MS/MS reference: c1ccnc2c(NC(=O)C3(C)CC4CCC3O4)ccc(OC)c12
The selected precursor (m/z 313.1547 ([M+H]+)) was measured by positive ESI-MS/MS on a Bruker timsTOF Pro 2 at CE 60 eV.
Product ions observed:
{77.0392, 999} <C6H5+>
{91.0549, 807} <C7H7+>
{93.0706, 538} <C7H9+>
{159.0575, 415} <C9H7N2O+>
{160.0635, 521} <C9H8N2O+>
{170.0493, 259} <C10H6N2O+>
{197.0718, 321} <C12H9N2O+>
{223.0867, 232} <C14H11N2O+>
CCS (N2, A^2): 175.4
